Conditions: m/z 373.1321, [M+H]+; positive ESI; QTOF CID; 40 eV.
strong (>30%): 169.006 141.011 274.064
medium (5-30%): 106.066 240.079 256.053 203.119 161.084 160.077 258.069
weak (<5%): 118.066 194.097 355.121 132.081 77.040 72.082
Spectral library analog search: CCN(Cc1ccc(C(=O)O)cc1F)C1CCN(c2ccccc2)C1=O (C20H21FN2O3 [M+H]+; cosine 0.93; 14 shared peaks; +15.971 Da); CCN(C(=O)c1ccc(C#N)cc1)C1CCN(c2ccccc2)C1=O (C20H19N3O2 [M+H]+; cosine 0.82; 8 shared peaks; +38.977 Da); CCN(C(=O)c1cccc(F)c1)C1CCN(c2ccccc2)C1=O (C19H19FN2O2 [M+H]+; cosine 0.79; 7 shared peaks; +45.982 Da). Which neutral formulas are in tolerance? C20H21ClN2O3 (+2.0 ppm), C14H23ClF2N2O5 (-4.1 ppm), C20H21ClF4 (-5.3 ppm), C9H20F4N4O7 (-5.3 ppm), C11H22F2N6O2S2 (+9.3 ppm); 112 CHNOPSFCl formulas within 10 ppm. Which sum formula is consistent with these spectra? C20H21ClN2O3. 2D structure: CCN(Cc1ccc(C(=O)O)c(Cl)c1)C1CCN(c2ccccc2)C1=O.
